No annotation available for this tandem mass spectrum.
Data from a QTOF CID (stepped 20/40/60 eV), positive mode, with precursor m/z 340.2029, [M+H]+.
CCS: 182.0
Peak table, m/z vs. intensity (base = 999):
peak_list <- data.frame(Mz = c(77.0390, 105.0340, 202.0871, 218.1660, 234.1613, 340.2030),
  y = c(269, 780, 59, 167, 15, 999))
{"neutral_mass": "339.1947", "precursor_ion": "C20H26N3O2+", "fragments": "218.1660 C13H20N3+, 202.0871 C12H12NO2+, 105.0340 C7H5O+, 77.0390 C6H5+", "diagnostic_ions": "105.0340 = benzoyl, 77.0390 = phenyl", "formula": "C20H25N3O2", "rdbe": "10", "groups": "amide, nitrile, benzene ring, pyrrolidine", "name": "1-benzoyl-N-[(1-cyanocyclohexyl)methyl]pyrrolidine-3-carboxamide", "smiles": "N#CC1(CNC(=O)C2CCN(C(=O)c3ccccc3)C2)CCCCC1"}
